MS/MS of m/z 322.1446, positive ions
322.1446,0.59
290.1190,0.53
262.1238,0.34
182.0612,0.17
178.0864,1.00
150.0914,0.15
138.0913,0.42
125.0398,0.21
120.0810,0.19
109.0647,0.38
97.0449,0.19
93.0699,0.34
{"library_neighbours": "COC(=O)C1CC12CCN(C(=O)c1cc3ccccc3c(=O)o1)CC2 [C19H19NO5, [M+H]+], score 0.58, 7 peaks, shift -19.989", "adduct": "[M+H]+", "formula": "C17H20FNO4", "smiles": "COC(=O)C1CC12CCN(C(=O)COc1ccc(F)cc1)CC2", "instrument": "Orbitrap ID-X", "collision_energy": "merged NCE 20/30/60"}
